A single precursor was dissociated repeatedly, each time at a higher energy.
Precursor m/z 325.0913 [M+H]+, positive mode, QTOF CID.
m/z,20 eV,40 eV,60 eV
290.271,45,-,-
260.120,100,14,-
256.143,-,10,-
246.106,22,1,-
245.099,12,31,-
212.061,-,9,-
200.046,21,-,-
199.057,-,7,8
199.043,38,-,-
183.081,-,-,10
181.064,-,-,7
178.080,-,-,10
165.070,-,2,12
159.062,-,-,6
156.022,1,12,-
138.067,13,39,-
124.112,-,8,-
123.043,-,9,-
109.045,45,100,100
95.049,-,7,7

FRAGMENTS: 199.043 C9H11O3S+; 138.067 C8H10O2+; 109.045 C7H6F+
FORMULA: C16H17FO4S
SMILES: COc1cc(C)c(S(=O)(=O)Cc2ccccc2F)cc1OC
